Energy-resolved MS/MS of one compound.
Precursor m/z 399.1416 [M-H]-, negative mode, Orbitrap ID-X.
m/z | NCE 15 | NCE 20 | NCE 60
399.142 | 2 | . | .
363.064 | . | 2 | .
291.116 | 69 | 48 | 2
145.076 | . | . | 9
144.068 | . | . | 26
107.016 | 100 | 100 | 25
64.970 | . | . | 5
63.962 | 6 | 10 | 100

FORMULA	C18H28N2O4S2
SMILES	CCCS(=O)(=O)N1CCCc2cc(NS(=O)(=O)C3CCCCC3)ccc21
